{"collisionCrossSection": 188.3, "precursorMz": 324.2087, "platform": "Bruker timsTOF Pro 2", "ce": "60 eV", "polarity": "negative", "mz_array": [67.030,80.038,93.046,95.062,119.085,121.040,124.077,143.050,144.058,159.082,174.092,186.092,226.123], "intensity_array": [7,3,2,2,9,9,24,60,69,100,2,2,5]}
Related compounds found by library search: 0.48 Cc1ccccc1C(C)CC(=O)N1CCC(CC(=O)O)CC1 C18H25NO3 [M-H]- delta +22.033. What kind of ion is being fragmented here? [M-H]-. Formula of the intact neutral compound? C20H27N3O. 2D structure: CC(C)c1ccc(C2CCCCN2C(=O)CCc2c[nH]cn2)cc1. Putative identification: 3-(1H-imidazol-4-yl)-1-{2-[4-(propan-2-yl)phenyl]piperidin-1-yl}propan-1-one.
